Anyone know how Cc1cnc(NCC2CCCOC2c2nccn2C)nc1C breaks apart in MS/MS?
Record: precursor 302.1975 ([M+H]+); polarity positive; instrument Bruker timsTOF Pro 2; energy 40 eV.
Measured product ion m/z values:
over 30% | 167.119 [C9H15N2O+]; 136.088 [C7H10N3+]
5 to 30% | 179.119 [C10H15N2O+]; 149.108 [C9H13N2+]; 122.085 [C7H10N2+]; 121.077 [C7H9N2+]; 107.061 [C6H7N2+]
up to 5% | 137.096; 133.077 [C8H9N2+]; 95.061 [C5H7N2+]
Collision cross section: 170.8
